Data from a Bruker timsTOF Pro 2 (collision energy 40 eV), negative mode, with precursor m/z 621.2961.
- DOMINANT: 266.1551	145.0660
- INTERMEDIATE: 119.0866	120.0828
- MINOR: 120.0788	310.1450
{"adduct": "[2M-H]-", "formula": "C19H21NO3", "fragments": "266.1551 C18H20NO-, 145.0660 C10H9O-, 120.0828 C8H10N-, 119.0866 C9H11-", "groups": "carboxylic acid, amide, benzene ring", "smiles": "CCc1ccccc1CC(=O)Nc1cccc(C(C)C(=O)O)c1"}
